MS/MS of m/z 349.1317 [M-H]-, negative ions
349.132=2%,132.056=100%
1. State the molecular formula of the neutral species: C19H18N4O3
2. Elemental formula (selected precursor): C19H17N4O3-
3. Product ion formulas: 132.056 C7H6N3-
4. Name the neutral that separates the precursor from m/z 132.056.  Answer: C12H11NO3
5. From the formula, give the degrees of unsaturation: 13
6. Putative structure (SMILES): C(=O)(Nc1ccccc1OCC)C1CC(=O)n2c(nc3ccccc32)N1
7. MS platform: Orbitrap ID-X
8. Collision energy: merged NCE 15/20/60
